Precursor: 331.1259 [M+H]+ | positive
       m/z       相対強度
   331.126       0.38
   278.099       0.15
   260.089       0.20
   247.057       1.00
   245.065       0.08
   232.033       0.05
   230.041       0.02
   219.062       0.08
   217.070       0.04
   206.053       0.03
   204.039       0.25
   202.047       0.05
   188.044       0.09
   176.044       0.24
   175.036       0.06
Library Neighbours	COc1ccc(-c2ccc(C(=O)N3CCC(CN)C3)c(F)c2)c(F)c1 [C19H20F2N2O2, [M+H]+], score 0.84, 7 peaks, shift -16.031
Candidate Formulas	C14H28Cl2O2S (-0.3 ppm), C15H17F3N2O3 (-1.5 ppm), C18H16F2N2O2 (+1.9 ppm), C11H13F3N8O (+6.6 ppm), C9H20ClFN6O4 (-9.8 ppm); 66 CHNOPSFCl formulas within 10 ppm
Formula	C18H16F2N2O2
Groups	amide; methoxy; nitrile; benzene ring; aryl fluoride
Smiles	COc1ccc(-c2ccc(C(=O)N(C)CCC#N)c(F)c2)c(F)c1
Instrument	Bruker timsTOF Pro 2
Collision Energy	20/40/60 eV combined
Ccs	180.1
